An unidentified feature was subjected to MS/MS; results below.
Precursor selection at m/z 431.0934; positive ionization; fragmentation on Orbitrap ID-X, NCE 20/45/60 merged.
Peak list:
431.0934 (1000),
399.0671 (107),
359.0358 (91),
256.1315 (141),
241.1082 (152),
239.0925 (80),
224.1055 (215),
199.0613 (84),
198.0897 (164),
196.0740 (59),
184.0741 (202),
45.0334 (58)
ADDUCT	[M+H]+
FORMULA	C20H19ClN4O3S
SMILES	c12ccccc1nc1c(n2)c(S(=O)(=O)c2ccc(Cl)cc2)c(N)n1CCCOC
